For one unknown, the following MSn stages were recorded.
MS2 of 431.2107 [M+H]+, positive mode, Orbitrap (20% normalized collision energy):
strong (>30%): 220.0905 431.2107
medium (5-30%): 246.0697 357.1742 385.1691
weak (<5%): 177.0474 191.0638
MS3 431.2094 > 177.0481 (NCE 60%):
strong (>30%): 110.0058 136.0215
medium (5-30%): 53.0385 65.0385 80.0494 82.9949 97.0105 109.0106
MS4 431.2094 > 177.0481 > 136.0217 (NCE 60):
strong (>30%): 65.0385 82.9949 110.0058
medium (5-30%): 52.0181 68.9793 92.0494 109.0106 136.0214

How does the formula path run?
C22H31N4O3S+ -(C13H22N2O3)-> C9H9N2S+ -(C2H3N)-> C7H6NS+
{"formula": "C22H30N4O3S", "smiles": "CCOC(=O)C1CCC(CNC(=O)N2CCCn3nc(-c4cccs4)cc3C2)CC1"}
